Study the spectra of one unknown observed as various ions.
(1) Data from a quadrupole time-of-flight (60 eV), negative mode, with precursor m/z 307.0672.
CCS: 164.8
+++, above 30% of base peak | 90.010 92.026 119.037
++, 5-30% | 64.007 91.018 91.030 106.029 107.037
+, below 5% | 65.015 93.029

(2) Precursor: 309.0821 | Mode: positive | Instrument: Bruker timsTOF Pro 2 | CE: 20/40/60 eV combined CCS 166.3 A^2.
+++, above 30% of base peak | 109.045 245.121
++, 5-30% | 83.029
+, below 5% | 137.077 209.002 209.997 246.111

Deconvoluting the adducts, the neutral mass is 308.0745 from 307.0672 as [M-H]-, 308.0748 from 309.0821 as [M+H]+.
What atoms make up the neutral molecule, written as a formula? C13H13FN4O2S. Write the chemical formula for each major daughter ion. from the [M-H]- precursor, 119.037 C5H3N4-; 91.030 C5H3N2-; 90.010 C4N3-. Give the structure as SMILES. CCn1ncc(C#N)c1NS(=O)(=O)Cc1cccc(F)c1.
